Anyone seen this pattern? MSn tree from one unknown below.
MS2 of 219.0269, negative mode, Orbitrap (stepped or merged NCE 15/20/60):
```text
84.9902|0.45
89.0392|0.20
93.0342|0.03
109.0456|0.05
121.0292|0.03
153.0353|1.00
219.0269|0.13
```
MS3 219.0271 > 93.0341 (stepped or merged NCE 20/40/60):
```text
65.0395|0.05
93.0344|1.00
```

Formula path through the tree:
C9H6F3O3- -(C3HF3O2)-> C6H5O-
Question: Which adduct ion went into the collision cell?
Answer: [M-H]-
Question: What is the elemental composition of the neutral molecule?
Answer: C9H7F3O3
Question: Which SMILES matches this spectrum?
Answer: C(OC(F)(F)F)c1ccc(C(=O)O)cc1
Question: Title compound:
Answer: 4-[(TRIFLUOROMETHOXY)METHYL]BENZOIC ACID
